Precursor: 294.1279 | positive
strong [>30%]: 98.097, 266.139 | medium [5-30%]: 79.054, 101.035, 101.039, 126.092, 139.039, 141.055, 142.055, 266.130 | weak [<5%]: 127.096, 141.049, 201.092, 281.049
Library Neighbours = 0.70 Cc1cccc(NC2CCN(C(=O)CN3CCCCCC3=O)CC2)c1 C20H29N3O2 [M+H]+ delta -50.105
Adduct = [M+NH4]+
Neutral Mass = 276.0932
Formula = C14H16N2O2S
Fragments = 126.092 C7H12NO+, 98.097 C6H12N+, 79.054 C6H7+
Name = N-{6-oxaspiro[2.5]octan-1-yl}-4H-thieno[3,2-b]pyrrole-5-carboxamide
Smiles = O=C(NC1CC12CCOCC2)c1cc2sccc2[nH]1
Instrument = Bruker timsTOF Pro 2
Collision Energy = 20/40/60 eV combined
Ccs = 157.5
